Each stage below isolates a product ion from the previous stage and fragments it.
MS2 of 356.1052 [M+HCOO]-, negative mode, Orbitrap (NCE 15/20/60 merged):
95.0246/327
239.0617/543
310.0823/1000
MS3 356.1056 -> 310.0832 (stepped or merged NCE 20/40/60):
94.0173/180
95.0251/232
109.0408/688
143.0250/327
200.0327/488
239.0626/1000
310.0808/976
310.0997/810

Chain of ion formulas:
C18H15FN3O4- -(C2H3F)-> C16H12N3O4-
Question: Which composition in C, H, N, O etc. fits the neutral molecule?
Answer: C17H14FN3O2
Question: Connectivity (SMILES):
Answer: CCc1nnc(-c2ccc(NC(=O)c3ccc(F)cc3)cc2)o1
